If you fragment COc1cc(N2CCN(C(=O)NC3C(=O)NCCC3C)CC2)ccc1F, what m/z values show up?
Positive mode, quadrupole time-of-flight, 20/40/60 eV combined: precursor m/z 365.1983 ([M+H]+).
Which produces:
strong (>30%): 211.125 [C11H16FN2O+]
medium (5-30%): 127.087 [C6H11N2O+] 137.064 [C8H8FN+] 155.082 [C7H11N2O2+] 168.082 [C9H11FNO+] 237.104 [C12H14FN2O2+]
weak (<5%): 166.067 [C9H9FNO+] 167.074
CCS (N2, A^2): 186.8
